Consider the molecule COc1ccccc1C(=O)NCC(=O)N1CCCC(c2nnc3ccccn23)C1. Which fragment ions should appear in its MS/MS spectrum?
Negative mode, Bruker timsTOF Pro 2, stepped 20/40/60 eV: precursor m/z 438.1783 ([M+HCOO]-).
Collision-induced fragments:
dominant | 207.078, 392.173
intermediate | 132.056, 172.085, 207.087, 393.172
minor | 172.090, 175.049
Ion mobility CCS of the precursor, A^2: 194.5
